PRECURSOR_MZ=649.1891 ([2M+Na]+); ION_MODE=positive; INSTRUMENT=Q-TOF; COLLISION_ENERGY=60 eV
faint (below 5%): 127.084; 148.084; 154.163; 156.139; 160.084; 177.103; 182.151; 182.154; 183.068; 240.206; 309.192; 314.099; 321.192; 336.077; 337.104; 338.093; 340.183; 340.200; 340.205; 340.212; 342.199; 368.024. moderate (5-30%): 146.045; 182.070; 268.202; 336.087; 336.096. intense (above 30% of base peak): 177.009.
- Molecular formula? C15H15N5OS
- Give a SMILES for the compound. c1(C)cc(O)nc(CSc2nnc(-c3ccccc3)n2C)n1
